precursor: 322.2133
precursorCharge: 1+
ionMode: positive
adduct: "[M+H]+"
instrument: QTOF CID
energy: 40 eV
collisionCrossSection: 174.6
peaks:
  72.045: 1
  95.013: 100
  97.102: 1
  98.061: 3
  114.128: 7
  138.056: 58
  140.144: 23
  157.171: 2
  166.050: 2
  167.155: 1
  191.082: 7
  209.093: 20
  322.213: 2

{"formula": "C17H27N3O3", "smiles": "CC(NC(=O)c1ccoc1)C(=O)NCCN1CCCC(C)(C)C1", "name": "N-[2-(3,3-dimethylpiperidin-1-yl)ethyl]-2-[(furan-3-yl)formamido]propanamide"}
